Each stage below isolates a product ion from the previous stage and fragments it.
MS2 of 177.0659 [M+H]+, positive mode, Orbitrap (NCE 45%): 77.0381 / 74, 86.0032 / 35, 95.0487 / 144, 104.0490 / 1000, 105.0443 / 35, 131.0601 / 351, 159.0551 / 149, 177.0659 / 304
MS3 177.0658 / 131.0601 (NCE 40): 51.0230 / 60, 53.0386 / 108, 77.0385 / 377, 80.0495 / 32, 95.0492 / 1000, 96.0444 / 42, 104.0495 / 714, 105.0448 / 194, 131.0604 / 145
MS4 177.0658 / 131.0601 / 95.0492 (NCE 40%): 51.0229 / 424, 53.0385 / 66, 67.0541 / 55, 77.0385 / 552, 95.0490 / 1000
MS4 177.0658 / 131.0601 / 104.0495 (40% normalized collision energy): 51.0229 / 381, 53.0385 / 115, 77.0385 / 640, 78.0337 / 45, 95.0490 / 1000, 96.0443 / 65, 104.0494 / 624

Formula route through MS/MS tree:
C9H9N2O2+, minus CH2O2 gives C8H7N2+, minus CHN gives C7H6N+
FORMULA: C9H8N2O2
SMILES: n1cc2cc(C)cc(C(=O)O)c2[nH]1
